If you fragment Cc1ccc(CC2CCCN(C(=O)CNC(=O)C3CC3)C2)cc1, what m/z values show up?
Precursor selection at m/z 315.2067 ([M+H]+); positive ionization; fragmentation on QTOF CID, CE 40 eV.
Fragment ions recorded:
mass_to_charge <- c(69.034, 98.061, 105.070, 119.086, 126.056, 131.086, 145.101, 173.133, 188.144, 190.160, 247.181)
relInt <- c(16, 10, 52, 6, 2, 27, 4, 3, 2, 100, 3)
annotation <- c("C4H5O+", "C5H8NO+", "C8H9+", "C9H11+", "C6H8NO2+", "C10H11+", "C11H13+", "C13H17+", "C13H18N+", "C13H20N+", "C15H23N2O+")
Ion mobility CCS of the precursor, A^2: 174.9
